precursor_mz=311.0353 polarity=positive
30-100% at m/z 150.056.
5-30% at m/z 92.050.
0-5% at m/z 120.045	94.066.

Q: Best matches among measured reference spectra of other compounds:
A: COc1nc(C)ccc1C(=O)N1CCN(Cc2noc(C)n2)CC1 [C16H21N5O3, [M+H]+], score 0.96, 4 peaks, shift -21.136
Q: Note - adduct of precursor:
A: [M+H]+
Q: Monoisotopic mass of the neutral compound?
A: 310.0276
Q: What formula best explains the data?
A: C14H12Cl2N2O2
Q: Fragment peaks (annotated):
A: 150.056 C8H8NO2+; 120.045 C7H6NO+; 92.050 C6H6N+
Q: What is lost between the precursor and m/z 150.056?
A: C6H5Cl2N
Q: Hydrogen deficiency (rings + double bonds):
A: 9
Q: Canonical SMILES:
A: Cc1ccc(C(=O)Nc2ccc(Cl)c(Cl)c2)c(=O)n1C
Q: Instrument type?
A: Bruker timsTOF Pro 2
Q: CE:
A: 40 eV
Q: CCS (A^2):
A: 169.5
